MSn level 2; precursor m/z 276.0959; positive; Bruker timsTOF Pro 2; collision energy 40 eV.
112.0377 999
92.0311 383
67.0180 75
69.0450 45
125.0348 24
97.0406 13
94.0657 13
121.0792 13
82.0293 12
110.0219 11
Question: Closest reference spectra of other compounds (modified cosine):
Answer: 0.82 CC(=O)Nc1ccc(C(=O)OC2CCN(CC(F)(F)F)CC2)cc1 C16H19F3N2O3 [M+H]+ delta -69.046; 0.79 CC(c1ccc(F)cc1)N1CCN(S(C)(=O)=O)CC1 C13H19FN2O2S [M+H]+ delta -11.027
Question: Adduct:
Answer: [M+H]+
Question: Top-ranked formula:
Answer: C11H12F3N3O2
Question: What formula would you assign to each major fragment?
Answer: 112.0377 C3H5F3N+; 92.0311 C3H4F2N+; 69.0450 C3H5N2+; 67.0180 C4H3O+
Question: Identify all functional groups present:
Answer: urea, trifluoromethyl, alkyne
Question: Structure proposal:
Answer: C#CCCN(CC(F)(F)F)C(=O)Nc1conc1C
Question: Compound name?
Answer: 3-(but-3-yn-1-yl)-1-(3-methyl-1,2-oxazol-4-yl)-3-(2,2,2-trifluoroethyl)urea
